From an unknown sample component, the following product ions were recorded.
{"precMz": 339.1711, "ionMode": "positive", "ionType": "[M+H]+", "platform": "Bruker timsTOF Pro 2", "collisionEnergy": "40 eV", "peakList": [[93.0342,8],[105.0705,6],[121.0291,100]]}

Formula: C20H22N2O3
Smiles: CC(Oc1ccc(C(=O)N2CCC(C(N)=O)C2)cc1)c1ccccc1
